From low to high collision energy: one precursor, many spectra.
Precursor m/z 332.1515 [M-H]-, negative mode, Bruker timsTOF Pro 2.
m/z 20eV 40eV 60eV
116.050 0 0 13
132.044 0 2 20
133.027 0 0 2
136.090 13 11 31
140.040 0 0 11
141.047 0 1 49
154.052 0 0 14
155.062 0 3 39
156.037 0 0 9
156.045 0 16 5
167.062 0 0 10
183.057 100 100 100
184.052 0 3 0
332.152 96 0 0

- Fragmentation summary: 183.057 C11H7N2O-, 167.062 C11H7N2-, 156.045 C10H6NO-, 155.062 C10H7N2-, 141.047 C9H5N2-, 140.040 C9H4N2-, 136.090 C7H10N3-, 116.050 C8H6N-
- what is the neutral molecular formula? C19H19N5O
- Structure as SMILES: Cc1nc(C)c(C)c(N2CC(C#N)C3(C2)C(=O)Nc2ccccc23)n1
